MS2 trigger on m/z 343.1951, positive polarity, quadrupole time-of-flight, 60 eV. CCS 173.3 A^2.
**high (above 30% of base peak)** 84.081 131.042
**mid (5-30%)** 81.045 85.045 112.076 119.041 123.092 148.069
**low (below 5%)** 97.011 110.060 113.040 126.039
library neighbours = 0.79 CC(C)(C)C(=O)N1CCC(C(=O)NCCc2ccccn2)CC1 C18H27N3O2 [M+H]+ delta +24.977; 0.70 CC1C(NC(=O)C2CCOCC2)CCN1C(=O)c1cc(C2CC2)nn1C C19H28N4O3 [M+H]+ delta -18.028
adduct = [M+H]+
neutral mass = 342.1867
candidate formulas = C15H29ClF2N2O2 (-2.2 ppm), C16H24F2N4O2 (+3.2 ppm), C16H27FN4OS (-3.3 ppm); 38 CHNOPSFCl formulas within 10 ppm
formula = C16H24F2N4O2
fragments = 131.042 C5H5F2N2+, 84.081 C5H10N+, 81.045 C4H5N2+
diagnostic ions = 84.081 = tetrahydropyridinium (piperidine type)
smiles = CC(C)(C)C(=O)N1CCCC(C(=O)NCc2nccn2C(F)F)C1
